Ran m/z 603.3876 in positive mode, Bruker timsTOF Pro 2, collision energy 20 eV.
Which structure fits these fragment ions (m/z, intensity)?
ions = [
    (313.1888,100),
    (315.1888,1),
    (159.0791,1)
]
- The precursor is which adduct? [2M+Na]+
- Neutral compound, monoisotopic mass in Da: 290.1994
- Determine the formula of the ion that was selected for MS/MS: C34H52N4NaO4+
- Assign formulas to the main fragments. 313.1888 C17H26N2NaO2+
- Peak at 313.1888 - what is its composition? C17H26N2NaO2+
- Which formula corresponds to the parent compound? C17H26N2O2
- Unsaturation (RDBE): 6
- Key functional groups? amide; pyridine
- SMILES: Cc1cccnc1C(NC(=O)CCC1CCCO1)C(C)C
